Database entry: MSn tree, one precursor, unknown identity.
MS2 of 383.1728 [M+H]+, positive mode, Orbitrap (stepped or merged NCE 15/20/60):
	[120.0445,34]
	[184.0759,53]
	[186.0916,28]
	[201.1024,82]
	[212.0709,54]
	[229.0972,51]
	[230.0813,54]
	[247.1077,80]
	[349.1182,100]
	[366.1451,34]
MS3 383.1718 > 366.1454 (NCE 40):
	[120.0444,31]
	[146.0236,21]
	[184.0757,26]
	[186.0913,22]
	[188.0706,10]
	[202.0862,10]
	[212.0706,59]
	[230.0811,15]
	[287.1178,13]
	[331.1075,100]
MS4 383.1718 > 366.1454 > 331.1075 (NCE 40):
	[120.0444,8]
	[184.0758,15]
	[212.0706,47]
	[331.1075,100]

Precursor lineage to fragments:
C20H23N4O4+ -(H3N)-> C20H20N3O4+ -(H5NO)-> C20H15N2O3+
Molecular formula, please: C20H22N4O4
Proposed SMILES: NC(=O)c1ccccc1NC(=O)CCCCC(=O)Nc1ccccc1C(N)=O
